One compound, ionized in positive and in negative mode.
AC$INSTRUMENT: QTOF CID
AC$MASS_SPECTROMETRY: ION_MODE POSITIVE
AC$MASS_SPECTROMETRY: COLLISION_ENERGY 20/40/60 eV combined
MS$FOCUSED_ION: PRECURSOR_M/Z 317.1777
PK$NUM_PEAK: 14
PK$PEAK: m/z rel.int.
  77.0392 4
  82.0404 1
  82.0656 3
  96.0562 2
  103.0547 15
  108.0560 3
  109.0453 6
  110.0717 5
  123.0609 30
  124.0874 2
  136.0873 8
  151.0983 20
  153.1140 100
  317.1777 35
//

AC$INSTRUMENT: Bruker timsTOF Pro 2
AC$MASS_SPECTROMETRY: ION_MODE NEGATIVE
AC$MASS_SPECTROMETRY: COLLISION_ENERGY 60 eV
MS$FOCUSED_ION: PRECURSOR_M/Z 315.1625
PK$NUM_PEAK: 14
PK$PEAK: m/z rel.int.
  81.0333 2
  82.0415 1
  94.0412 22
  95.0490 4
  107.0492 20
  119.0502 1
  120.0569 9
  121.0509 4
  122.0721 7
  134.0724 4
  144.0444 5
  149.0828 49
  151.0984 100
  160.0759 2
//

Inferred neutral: 316.1704 from 317.1777 as [M+H]+, 316.1698 from 315.1625 as [M-H]-
Formula: C17H21FN4O
Fragments: from the [M-H]- precursor, 151.0984 C7H11N4-, 149.0828 C7H9N4-, 120.0569 C6H6N3-, 107.0492 C7H7O-, 94.0412 C4H4N3-
Smiles: CC(CC(=O)N1CCC(c2nnc[nH]2)CC1)c1ccccc1F
